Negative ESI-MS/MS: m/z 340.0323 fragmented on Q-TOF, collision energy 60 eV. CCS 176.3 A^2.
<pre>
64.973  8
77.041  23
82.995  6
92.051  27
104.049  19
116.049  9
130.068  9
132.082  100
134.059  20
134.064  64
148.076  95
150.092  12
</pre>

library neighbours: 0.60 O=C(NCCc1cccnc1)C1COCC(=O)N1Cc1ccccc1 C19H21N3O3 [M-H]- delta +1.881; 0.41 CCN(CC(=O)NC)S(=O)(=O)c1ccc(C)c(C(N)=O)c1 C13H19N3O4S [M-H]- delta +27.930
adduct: [M-H]-
neutral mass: 341.0392
formula: C14H15NO5S2
precursor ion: C14H14NO5S2-
fragments: 148.076 C9H10NO-, 134.059 C8H8NO-, 132.082 C9H10N-, 92.051 C6H6N-, 77.041 C6H5-
smiles: CC(O)CN(c1ccccc1)S(=O)(=O)c1cc(C(=O)O)cs1
